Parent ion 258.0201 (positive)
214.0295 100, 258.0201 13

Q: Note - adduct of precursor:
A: [M+Na]+
Q: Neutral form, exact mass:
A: 235.0303
Q: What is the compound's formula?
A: C11H9NO3S
Q: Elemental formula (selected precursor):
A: C11H9NNaO3S+
Q: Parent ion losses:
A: CO2 (carbon dioxide) to 214.0295
Q: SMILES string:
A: COc1ccccc1-c1nc(C(=O)O)cs1
Q: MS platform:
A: Orbitrap ID-X
Q: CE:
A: 30% (normalized)
